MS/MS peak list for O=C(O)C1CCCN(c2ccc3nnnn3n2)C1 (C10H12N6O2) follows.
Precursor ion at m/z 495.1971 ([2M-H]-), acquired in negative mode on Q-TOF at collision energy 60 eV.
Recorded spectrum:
78.023:502 120.081:79 203.105:999 247.096:83
CCS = 215.8
